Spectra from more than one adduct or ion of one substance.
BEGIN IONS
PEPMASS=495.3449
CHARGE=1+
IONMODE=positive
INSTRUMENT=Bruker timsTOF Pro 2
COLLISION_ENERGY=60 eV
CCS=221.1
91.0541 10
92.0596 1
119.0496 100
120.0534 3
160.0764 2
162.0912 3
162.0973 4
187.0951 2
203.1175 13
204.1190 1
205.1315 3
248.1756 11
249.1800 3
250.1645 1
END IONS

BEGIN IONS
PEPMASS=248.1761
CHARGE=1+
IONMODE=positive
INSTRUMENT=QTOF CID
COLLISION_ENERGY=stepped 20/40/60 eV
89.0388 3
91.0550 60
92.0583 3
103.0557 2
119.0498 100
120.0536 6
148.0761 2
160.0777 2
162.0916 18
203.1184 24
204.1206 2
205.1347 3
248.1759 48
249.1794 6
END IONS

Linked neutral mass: 247.1688 from 495.3449 as [2M+H]+; 247.1688 from 248.1761 as [M+H]+
1. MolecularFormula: C14H21N3O
2. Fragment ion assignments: from the [M+H]+ precursor, 205.1347 C12H17N2O+, 203.1184 C12H15N2O+, 162.0916 C10H12NO+, 119.0498 C8H7O+, 91.0550 C7H7+
3. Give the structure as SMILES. CN(C)Cc1cccc(C(=O)N2CCC(N)C2)c1
4. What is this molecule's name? (3R)-1-{3-[(dimethylamino)methyl]benzoyl}pyrrolidin-3-amine
